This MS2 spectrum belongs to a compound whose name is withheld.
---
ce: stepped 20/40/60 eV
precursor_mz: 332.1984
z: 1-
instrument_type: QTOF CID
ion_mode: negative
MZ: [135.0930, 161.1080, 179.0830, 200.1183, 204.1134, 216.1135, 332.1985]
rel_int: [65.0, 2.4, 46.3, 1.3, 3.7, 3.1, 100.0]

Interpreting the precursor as [M-H]- gives M = 332.1984 + 1.0073, i.e. 333.2057 Da.
Accurate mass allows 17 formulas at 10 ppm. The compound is C18H27N3O3 (+1.3 ppm, 7 rings plus double bonds).
Working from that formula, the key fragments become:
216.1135 C12H14N3O-, loss of C6H12O2
204.1134 C11H14N3O-, loss of C7H12O2
179.0830 C9H11N2O2-, loss of C9H15NO
135.0930 C8H11N2-, loss of C10H15NO3
With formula C18H27N3O3, the structure that explains the spectrum is O=C(c1n[nH]c2c1CCCCC2)N1CCOC(COCC2CC2)C1.
